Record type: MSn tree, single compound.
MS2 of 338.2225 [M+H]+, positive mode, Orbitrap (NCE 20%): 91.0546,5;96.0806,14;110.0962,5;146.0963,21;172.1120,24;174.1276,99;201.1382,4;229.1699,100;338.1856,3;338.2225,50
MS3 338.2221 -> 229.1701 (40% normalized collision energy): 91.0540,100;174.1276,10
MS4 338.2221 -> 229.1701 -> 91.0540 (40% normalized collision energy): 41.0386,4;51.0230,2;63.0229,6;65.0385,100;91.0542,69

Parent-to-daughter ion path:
C21H28N3O+ -(C6H7NO)-> C15H21N2+ -(C8H14N2)-> C7H7+
Formula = C21H27N3O
Smiles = Cc1cc(OC2CN(C3CCN(Cc4ccccc4)CC3)C2)ccn1
